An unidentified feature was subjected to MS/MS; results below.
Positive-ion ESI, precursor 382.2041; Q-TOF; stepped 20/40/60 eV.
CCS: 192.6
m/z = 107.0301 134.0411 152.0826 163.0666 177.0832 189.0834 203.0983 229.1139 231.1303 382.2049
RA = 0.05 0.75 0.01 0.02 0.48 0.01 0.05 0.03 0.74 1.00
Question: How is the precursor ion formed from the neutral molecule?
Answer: [M+H]+
Question: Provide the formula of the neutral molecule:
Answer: C21H24FN5O
Question: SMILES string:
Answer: CC(=O)N(Cc1cncnc1)C1CCCN(Cc2cc(C#N)ccc2F)CC1
